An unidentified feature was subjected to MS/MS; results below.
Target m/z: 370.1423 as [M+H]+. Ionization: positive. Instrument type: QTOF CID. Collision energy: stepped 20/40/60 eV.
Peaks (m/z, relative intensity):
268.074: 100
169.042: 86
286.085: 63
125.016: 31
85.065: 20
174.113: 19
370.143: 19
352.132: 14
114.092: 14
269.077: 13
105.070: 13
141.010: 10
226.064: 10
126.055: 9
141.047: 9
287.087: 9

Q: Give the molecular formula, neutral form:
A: C18H24ClNO5
Q: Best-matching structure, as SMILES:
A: Cc1cc(Cl)ccc1OC(C)C(=O)N(CCC(=O)O)C1CCOCC1
Q: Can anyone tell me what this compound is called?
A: 3-[2-(4-chloro-2-methylphenoxy)-N-(oxan-4-yl)propanamido]propanoic acid
